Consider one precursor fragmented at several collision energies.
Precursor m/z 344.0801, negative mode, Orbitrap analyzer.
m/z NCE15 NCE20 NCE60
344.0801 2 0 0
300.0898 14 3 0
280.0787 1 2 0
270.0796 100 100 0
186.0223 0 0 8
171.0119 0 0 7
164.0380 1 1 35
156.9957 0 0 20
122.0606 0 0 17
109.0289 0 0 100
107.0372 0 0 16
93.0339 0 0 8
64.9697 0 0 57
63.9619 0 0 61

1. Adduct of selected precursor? [M-H]-
2. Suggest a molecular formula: C14H19NO7S
3. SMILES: COc1cc(S(=O)(=O)NC2CCCOC2)cc(C(=O)O)c1OC
